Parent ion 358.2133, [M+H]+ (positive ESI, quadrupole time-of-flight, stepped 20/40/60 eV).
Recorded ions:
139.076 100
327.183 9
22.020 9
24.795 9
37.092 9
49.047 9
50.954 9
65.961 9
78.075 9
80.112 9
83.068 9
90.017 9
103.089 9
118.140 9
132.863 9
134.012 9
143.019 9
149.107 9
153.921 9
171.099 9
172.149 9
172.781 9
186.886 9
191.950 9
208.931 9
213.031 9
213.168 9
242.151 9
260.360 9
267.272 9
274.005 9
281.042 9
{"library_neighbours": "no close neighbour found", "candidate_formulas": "C20H27N3O3 (+2.2 ppm), C10H28FN9O2S (-2.9 ppm), C25H27NO (-9.1 ppm); 41 CHNOPSFCl formulas within 10 ppm", "formula": "C20H27N3O3", "smiles": "CCc1cccc2c(CC(=O)NC(CC(N)=O)C3CCOCC3)c[nH]c12"}
